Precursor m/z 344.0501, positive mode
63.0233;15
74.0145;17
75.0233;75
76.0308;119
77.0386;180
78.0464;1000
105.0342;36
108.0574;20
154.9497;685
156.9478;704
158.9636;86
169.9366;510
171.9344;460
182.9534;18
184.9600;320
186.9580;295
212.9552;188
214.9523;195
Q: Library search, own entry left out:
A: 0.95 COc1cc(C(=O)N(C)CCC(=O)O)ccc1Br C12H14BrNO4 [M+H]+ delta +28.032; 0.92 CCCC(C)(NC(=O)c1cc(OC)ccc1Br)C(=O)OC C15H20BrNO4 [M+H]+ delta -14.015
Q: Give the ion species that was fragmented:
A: [M+H]+
Q: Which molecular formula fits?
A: C14H18BrNO4
Q: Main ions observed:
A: 212.9552 C8H6BrO2+, 184.9600 C7H6BrO+, 169.9366 C6H3BrO+, 154.9497 C6H4Br+, 78.0464 C6H6+
Q: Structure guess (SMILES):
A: COc1cc(C(=O)N(CCC(=O)O)C(C)C)ccc1Br
Q: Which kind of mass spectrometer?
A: Bruker timsTOF Pro 2
Q: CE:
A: 60 eV
Q: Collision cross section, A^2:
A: 171.7
